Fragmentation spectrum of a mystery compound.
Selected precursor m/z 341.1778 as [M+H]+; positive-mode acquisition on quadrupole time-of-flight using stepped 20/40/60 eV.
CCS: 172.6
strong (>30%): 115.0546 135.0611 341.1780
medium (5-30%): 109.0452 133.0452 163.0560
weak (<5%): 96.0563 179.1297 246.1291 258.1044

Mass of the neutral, [M+H]+ basis: 341.1778 - 1.0073 = 340.1705 Da
Formula: C19H21FN4O, +1.7 ppm, RDBE 11 (one of 43 candidates at 10 ppm).
Fragment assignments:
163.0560 C10H8FO+, loss of C9H14N4
135.0611 C9H8F+, loss of C10H14N4O
133.0452 C9H6F+, loss of C10H16N4O
115.0546 C9H7+, loss of C10H15FN4O
109.0452 C7H6F+, loss of C12H16N4O; fluorobenzyl
Annotated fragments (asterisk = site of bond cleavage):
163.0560 *C(=O)C1(c2ccc(F)cc2)CC1
135.0611 *C1(c2ccc(F)cc2)CC1
133.0452 *C1(c2ccc(F)cc2)CC1
115.0546 *c1ccc(C2(*)CC2)cc1
All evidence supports C19H21FN4O with the connectivity O=C(N1CCC(Nc2cccnn2)CC1)C1(c2ccc(F)cc2)CC1.
